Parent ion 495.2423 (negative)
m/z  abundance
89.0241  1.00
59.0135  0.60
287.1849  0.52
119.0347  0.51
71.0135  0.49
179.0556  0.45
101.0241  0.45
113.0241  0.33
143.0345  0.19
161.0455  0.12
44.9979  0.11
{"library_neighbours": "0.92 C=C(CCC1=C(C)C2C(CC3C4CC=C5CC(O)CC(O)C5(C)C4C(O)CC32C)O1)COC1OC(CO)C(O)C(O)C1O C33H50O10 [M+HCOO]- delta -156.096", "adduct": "[M+HCOO]-", "neutral_mass": "450.2465", "formula": "C21H38O10", "diagnostic_ions": "113.0241 = hexuronic-acid or hexose ring fragment; 59.0135 = acetate or sugar cross-ring ion", "class": "Lipids and lipid-like molecules > Prenol lipids > Terpene glycosides", "np_class": "Terpenoids; Sesquiterpenoids", "name": "Dictamnoside D", "smiles": "CC(C)(O)C1CCC2(CO)C(O)CCC(C)(O)C2C1OC1OC(CO)C(O)C(O)C1O", "main_family": "Rutaceae", "instrument": "Orbitrap ID-X", "collision_energy": "NCE 30%"}
